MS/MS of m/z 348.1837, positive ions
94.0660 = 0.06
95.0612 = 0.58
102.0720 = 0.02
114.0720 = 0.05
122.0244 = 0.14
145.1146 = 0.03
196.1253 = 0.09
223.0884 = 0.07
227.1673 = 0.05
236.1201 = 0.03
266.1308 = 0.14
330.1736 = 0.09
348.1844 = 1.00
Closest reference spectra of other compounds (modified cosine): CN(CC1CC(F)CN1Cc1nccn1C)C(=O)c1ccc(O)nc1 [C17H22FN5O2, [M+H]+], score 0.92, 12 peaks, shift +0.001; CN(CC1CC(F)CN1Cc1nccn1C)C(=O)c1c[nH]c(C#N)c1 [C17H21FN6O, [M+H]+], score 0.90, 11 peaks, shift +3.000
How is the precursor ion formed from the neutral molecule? [M+H]+
Candidate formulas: C17H22FN5O2 (+1.9 ppm), C20H29NS2 (+6.6 ppm), C12H20F3N9 (-8.5 ppm); 40 CHNOPSFCl formulas within 10 ppm
What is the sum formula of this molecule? C17H22FN5O2
Fragment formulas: 330.1736 C17H21FN5O+; 266.1308 C13H17FN3O2+; 223.0884 C11H12FN2O2+; 196.1253 C10H15FN3+; 122.0244 C6H4NO2+
In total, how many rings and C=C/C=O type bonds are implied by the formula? 9
Functional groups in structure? amide; tertiary amine; pyridine; pyrrolidine; imidazole
Proposed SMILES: c1cnc(O)c(C(=O)N(C)CC2CC(F)CN2Cc2nccn2C)c1
Which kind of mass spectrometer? Bruker timsTOF Pro 2
Energy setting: 20/40/60 eV combined
CCS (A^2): 173.5
